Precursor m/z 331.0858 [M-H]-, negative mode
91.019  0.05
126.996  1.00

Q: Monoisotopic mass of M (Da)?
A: 332.0928
Q: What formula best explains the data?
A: C17H17ClN2O3
Q: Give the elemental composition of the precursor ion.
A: C17H16ClN2O3-
Q: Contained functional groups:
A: carboxylic acid, tertiary amine, benzene ring, pyridine, pyrrolidine, aryl chloride
Q: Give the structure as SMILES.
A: O=C(O)c1cccnc1CN1CCC(Oc2ccccc2Cl)C1
Q: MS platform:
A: Bruker timsTOF Pro 2
Q: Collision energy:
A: 60 eV
Q: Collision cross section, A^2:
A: 176.1
